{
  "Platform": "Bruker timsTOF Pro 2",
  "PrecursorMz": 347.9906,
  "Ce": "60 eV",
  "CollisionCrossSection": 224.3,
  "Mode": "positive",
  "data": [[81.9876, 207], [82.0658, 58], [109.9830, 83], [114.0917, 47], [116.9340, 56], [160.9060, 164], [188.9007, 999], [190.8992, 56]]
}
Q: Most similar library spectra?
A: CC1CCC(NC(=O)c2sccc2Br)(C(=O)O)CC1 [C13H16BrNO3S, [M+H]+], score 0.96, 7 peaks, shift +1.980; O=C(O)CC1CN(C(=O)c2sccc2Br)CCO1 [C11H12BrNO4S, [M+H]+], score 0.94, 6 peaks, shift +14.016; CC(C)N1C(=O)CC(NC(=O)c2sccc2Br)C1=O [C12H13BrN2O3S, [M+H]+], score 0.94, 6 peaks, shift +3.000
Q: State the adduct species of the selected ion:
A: [M+H]+
Q: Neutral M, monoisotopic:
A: 346.9827
Q: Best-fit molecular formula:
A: C12H14BrNO4S
Q: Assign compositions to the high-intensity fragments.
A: 188.9007 C5H2BrOS+, 160.9060 C4H2BrS+, 114.0917 C6H12NO+, 109.9830 C5H2OS+, 82.0658 C5H8N+, 81.9876 C4H2S+
Q: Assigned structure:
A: COCC1(C(=O)O)CCCN1C(=O)c1sccc1Br
